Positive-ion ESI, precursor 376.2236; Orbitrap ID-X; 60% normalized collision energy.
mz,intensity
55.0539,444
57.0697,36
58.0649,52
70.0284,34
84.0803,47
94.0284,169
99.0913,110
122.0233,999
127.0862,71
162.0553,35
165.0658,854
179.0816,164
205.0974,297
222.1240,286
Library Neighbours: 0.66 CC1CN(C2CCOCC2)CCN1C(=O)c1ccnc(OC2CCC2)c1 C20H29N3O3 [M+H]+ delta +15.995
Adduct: [M+H]+
Neutral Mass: 375.2158
Candidate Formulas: C13H29N9O2S (-0.4 ppm), C20H29N3O4 (+1.4 ppm), C23H28F3N (-2.8 ppm), C18H34FN3S2 (-4.0 ppm); 22 CHNOPSFCl formulas within 5 ppm
Formula: C20H29N3O4
Fragments: 165.0658 C8H9N2O2+; 122.0233 C6H4NO2+; 55.0539 C4H7+
Diagnostic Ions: 57.0697 = butyl cation
Smiles: CC1CN(C(=O)OC(C)(C)C)CCN1C(=O)c1ccnc(OCC2CC2)c1
